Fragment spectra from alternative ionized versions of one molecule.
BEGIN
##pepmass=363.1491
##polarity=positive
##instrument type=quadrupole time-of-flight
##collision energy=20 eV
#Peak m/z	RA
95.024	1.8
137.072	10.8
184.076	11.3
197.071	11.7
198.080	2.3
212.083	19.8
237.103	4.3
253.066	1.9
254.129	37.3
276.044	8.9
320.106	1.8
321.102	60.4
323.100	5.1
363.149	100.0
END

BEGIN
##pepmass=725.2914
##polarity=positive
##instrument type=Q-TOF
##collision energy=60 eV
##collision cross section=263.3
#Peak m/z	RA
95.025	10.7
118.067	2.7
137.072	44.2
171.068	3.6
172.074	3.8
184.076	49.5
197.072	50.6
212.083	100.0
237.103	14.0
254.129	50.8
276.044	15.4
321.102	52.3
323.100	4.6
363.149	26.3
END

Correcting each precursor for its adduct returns 362.1418 from 363.1491 as [M+H]+; 362.1421 from 725.2914 as [2M+H]+.
formula	C17H22N4O3S
fragments	from the [2M+H]+ precursor, 254.129 C15H16N3O+; 237.103 C15H13N2O+; 212.083 C12H10N3O+; 197.072 C12H9N2O+; 137.072 C7H9N2O+
smiles	CCNS(=O)(=O)c1ccc2c(c1)N(C(=O)c1cnn(C(C)C)c1)CC2
